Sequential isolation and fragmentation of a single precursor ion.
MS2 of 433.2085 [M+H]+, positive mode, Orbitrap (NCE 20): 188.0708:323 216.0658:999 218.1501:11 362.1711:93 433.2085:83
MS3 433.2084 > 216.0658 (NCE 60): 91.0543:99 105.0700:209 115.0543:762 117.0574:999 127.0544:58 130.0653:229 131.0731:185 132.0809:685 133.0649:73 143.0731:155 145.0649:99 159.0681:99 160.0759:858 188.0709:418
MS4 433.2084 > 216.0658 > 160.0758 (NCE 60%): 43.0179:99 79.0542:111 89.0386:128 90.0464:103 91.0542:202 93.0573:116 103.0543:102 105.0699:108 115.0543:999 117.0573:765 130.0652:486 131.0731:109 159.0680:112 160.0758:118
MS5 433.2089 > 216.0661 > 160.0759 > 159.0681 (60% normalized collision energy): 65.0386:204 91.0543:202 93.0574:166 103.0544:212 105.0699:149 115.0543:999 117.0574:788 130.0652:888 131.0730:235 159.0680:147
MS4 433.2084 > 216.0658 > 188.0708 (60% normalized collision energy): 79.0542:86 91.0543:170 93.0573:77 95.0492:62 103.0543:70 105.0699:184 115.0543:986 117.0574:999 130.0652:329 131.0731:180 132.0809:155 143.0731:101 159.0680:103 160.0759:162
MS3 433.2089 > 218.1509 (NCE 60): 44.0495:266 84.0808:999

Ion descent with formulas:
C21H29N4O6+ -(C9H19N3O3)-> C12H10NO3+ -(C2O2)-> C10H10NO+ -(H)-> C10H9NO+
C21H29N4O6+ -(C9H19N3O3)-> C12H10NO3+ -(CO)-> C11H10NO2+
C21H29N4O6+ -(C12H9NO3)-> C9H20N3O3+
Formula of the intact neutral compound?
C21H28N4O6
Top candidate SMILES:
Cc1c(CC(=O)NCCCCC(NC(=O)C(C)N)C(=O)O)c(=O)oc2cc(N)ccc12
Molecule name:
D-Ala-Lys-AMCA
